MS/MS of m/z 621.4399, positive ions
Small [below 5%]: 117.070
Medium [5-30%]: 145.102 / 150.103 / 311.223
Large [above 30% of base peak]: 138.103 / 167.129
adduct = [2M+H]+
neutral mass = 310.2157
formula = C19H26N4
fragments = 167.129 C8H15N4+, 145.102 C11H13+, 138.103 C7H12N3+
smiles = c1ccc2c(c1)CCCCC2NCc1nnc2n1CCCCC2
name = N-({5H,6H,7H,8H,9H-[1,2,4]triazolo[4,3-a]azepin-3-yl}methyl)-6,7,8,9-tetrahydro-5H-benzo[7]annulen-5-amine
instrument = Bruker timsTOF Pro 2
collision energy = 60 eV
ccs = 253.8
